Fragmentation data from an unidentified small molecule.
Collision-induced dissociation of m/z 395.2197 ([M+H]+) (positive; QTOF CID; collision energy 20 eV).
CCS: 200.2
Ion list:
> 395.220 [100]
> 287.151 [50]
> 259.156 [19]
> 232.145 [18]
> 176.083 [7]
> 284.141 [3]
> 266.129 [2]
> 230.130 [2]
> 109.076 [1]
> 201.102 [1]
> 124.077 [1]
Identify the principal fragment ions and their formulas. 287.151 C15H19N4O2+; 259.156 C14H19N4O+; 232.145 C13H18N3O+. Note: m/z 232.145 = C13H18N3O+. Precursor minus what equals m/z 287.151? C6H8N2. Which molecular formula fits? C21H26N6O2. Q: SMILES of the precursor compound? Cc1ccc(NC(=O)C2CCN(Cc3cc(-c4cnn(C)c4C)no3)CC2)nc1. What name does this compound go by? 1-{[3-(1,5-dimethyl-1H-pyrazol-4-yl)-1,2-oxazol-5-yl]methyl}-N-(5-methylpyridin-2-yl)piperidine-4-carboxamide.
